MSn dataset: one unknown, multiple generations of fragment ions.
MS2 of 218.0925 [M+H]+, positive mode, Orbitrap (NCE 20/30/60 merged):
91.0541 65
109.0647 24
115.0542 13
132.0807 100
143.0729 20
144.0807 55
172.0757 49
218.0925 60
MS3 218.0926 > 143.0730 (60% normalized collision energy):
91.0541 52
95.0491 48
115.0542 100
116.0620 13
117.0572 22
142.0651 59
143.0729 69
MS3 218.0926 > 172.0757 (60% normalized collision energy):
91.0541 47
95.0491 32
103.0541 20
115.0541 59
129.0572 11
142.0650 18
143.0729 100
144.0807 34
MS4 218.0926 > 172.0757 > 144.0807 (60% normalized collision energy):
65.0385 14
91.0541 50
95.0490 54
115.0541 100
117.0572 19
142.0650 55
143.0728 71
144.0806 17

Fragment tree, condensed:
C11H12N3O2+ -(H2N2O)-> C11H10NO+ -(CO)-> C10H10N+
Formula	C11H11N3O2
Smiles	Cc1cccc(-n2nnc(C(=O)O)c2C)c1
